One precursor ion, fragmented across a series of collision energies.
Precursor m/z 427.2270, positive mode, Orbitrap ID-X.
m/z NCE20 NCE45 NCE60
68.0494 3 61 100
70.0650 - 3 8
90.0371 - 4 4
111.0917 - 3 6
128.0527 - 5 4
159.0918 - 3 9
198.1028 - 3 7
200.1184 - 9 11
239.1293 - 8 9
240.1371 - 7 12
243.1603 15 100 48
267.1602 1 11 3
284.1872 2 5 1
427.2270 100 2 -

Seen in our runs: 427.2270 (C22H31N6OS+) tops the low-energy scan, 68.0494 (C4H6N+) tops the high-energy scan.
Which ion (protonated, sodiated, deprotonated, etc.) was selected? [M+H]+. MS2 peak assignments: 267.1602 C16H19N4+; 243.1603 C14H19N4+; 200.1184 C12H14N3+; 68.0494 C4H6N+. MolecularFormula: C22H30N6OS. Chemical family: Organic acids and derivatives > Carboxylic acids and derivatives > Amino acids, peptides, and analogues. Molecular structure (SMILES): Cc1cc(N2CCN(C3CNC(C(=O)N4CCSC4)C3)CC2)n(-c2ccccc2)n1. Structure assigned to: Teneligliptin.
